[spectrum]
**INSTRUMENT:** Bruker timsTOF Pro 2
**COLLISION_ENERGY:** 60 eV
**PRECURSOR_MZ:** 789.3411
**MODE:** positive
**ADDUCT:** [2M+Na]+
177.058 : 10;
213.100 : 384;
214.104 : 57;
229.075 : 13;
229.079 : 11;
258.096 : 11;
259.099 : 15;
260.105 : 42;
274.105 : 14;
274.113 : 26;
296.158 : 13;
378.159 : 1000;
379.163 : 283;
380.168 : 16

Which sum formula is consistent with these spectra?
C20H22FN5O2
What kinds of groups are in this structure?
amide; methoxy; benzene ring; aryl fluoride
Write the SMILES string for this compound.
c1(-c2ccccc2)nnn(C(C(=O)Nc2ccc(F)cc2COC)C(C)C)n1
